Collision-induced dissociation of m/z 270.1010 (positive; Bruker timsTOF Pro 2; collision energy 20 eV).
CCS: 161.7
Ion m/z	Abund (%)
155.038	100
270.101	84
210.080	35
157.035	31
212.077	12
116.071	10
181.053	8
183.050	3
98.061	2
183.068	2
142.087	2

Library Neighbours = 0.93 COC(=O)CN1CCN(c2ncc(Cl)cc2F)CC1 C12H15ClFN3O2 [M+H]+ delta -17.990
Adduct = [M+H]+
Neutral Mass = 269.0931
Candidate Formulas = C12H16ClN3O2 (+2.3 ppm), C10H12FN5O3 (+4.9 ppm), C7H17Cl2N7 (+5.5 ppm), C10H20FNO2S2 (+6.6 ppm); 20 CHNOPSFCl formulas within 10 ppm
Formula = C12H16ClN3O2
Precursor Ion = C12H17ClN3O2+
Fragments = 210.080 C10H13ClN3+, 181.053 C9H10ClN2+, 155.038 C7H8ClN2+, 116.071 C5H10NO2+
Neutral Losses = C2H4O2 (acetic acid) to 210.080
Smiles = O=C(O)CCN1CCN(c2ccc(Cl)cn2)CC1
